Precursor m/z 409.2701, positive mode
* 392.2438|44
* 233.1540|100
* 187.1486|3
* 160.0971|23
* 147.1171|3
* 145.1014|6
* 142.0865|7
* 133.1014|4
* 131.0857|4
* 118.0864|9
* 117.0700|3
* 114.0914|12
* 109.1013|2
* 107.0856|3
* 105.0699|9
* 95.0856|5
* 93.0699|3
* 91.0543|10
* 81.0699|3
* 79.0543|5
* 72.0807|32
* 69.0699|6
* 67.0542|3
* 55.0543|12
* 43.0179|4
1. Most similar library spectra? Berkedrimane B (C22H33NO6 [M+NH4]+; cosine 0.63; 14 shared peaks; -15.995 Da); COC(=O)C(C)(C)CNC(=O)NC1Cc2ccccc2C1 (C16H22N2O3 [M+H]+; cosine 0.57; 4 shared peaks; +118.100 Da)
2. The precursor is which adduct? [M+NH4]+
3. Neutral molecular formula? C22H33NO5
4. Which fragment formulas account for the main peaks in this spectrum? 392.2438 C22H34NO5+, 233.1540 C15H21O2+, 160.0971 C7H14NO3+, 114.0914 C6H12NO+, 72.0807 C4H10N+
5. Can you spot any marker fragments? 72.0807 = valine immonium; 69.0699 = prenyl cation
6. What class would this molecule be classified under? Naphthofurans
7. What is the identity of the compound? Purpuride
8. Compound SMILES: CC(=O)NC(C(=O)OC1CCC(C)(C)C2CCC3=C(COC3=O)C12C)C(C)C
9. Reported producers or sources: Penicillium purpurogenum
10. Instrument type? Orbitrap ID-X, MSn scans merged into one pseudo-MS2
11. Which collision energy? merged NCE 15/20/40/60
